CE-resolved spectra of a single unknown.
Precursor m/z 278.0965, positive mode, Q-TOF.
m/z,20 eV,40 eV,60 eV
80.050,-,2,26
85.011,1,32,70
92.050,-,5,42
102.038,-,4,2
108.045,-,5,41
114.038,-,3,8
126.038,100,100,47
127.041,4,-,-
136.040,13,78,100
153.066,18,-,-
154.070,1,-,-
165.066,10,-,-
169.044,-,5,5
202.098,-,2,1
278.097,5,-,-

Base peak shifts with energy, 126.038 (C6H8NS+) first, then 136.040 (C7H6NO2+) at the top of the ramp.
Which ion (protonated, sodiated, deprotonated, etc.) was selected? [M+H]+
Determine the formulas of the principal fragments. 153.066 C7H9N2O2+; 136.040 C7H6NO2+; 126.038 C6H8NS+; 108.045 C6H6NO+; 92.050 C6H6N+; 80.050 C5H6N+
Which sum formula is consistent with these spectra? C13H15N3O2S
Propose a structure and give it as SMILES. Cc1nc(C)c(CNC(=O)c2cncc(C)c2O)s1
Common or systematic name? N-[(2,4-dimethyl-1,3-thiazol-5-yl)methyl]-4-hydroxy-5-methylpyridine-3-carboxamide
